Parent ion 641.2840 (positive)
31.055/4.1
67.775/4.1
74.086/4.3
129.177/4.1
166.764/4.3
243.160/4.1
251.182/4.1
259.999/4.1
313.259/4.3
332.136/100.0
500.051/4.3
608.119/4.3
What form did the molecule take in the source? [2M+Na]+
Which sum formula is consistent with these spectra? C18H19N3O2
Double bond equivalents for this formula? 11
Molecular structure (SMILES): COc1ccccc1-c1nnc(CNc2cc(C)ccc2C)o1
Library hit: N-{[5-(2-methoxyphenyl)-1,3,4-oxadiazol-2-yl]methyl}-2,5-dimethylaniline
Instrument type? Bruker timsTOF Pro 2
Energy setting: 20/40/60 eV combined
Collision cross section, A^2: 296.2
